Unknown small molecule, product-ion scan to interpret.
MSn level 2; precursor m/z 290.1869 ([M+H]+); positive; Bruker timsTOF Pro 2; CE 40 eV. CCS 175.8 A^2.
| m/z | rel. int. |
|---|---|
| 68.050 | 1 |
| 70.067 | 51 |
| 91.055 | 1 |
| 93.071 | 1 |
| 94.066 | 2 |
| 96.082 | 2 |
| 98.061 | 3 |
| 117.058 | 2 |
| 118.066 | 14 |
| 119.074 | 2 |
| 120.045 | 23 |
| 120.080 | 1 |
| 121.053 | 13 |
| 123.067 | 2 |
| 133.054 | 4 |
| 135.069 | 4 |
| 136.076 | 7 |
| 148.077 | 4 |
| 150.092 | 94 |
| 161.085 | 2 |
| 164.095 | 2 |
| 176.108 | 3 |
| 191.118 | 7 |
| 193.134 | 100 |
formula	C16H23N3O2
smiles	COc1ccccc1N1CCN(C(=O)C2CCCN2)CC1
name	1-(2-methoxyphenyl)-4-[(2S)-pyrrolidine-2-carbonyl]piperazine
